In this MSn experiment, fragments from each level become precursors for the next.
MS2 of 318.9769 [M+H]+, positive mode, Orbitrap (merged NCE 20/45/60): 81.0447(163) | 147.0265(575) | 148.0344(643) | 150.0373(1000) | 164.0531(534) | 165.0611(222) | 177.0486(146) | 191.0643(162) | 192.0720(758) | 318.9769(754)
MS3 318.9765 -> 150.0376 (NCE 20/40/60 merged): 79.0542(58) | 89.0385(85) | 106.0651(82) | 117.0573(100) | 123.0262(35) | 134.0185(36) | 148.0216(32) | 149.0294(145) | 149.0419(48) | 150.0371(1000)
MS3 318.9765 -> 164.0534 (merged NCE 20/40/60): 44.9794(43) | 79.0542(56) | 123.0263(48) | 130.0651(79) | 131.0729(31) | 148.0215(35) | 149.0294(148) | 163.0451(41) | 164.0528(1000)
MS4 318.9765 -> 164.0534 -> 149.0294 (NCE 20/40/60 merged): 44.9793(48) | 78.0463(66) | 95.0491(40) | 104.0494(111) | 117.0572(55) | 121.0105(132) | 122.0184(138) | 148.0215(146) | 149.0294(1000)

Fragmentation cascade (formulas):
C10H12IN2S+ -(C2H4IN)-> C8H8NS+
C10H12IN2S+ -(CH2IN)-> C9H10NS+ -(CH3)-> C8H7NS+
Q: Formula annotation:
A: C10H11IN2S
Q: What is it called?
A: 6-(4-iodo-2,5-dimethyl-3-thienyl)-1,6-dihydropyrimidine
Q: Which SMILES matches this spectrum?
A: c1(C)sc(C)c(C2C=CNC=N2)c1I
